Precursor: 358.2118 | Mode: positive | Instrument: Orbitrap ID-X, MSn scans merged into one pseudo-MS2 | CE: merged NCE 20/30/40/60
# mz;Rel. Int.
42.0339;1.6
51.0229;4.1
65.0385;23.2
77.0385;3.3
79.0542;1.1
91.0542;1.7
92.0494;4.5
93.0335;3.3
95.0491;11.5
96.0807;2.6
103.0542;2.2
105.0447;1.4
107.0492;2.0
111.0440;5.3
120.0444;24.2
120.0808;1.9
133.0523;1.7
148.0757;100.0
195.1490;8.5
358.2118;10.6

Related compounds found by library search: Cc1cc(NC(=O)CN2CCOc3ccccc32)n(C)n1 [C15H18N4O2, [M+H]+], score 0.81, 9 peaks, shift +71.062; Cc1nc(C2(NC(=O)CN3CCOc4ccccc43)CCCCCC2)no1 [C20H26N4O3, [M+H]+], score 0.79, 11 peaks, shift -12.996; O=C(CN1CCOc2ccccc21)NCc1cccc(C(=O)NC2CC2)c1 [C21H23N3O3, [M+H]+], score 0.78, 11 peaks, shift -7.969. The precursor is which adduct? [M+H]+. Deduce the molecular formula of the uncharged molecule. C20H27N3O3. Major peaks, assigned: 195.1490 C11H19N2O+; 148.0757 C9H10NO+; 120.0444 C7H6NO+; 95.0491 C6H7O+; 65.0385 C5H5+. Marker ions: 77.0385 = phenyl. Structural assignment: O=C(CN1CCOc2ccccc21)N1CCC(C(=O)N2CCCC2)CC1.
